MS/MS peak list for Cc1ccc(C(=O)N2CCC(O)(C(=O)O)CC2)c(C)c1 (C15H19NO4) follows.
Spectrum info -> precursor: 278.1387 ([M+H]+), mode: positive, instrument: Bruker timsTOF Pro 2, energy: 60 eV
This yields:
ProductMz;RA;label
77.039;49;C6H5+
79.055;45;C6H7+
103.055;43;C8H7+
105.071;100;C8H9+
133.066;14;C9H9O+
CCS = 163.7
